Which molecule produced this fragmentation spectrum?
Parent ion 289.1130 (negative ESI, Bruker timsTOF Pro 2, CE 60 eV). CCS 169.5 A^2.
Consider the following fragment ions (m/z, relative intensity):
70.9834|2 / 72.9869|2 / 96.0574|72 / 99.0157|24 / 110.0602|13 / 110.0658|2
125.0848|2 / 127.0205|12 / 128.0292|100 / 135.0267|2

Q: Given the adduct [M-H]-, what is the neutral mass? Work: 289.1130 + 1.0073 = 290.1203 Da.
Note: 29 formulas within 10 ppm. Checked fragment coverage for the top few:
C14H18N4OS +0.5 ppm, 100%
C11H19FN4O2S -3.4 ppm, 100%
C9H18F4N4S +5.0 ppm, 99%
Tie-break: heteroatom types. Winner C14H18N4OS (+0.5 ppm, RDBE 8); runner-up C11H19FN4O2S needs more element kinds.
The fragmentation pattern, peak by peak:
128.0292 C4H6N3S-, loss of C10H11NO
127.0205 C9H3O-, loss of C5H14N4S
99.0157 C4H5NS-, loss of C10H12N3O
96.0574 C4H6N3-, loss of C10H11NOS
Portions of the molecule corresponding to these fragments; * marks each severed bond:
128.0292 *Sc1nnc(CC)[nH]1
96.0574 *c1nnc(CC)[nH]1
Output: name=2-[(5-ethyl-4H-1,2,4-triazol-3-yl)sulfanyl]-N-methyl-3-phenylpropanamide; formula=C14H18N4OS; smiles=CCc1nnc(SC(Cc2ccccc2)C(=O)NC)[nH]1
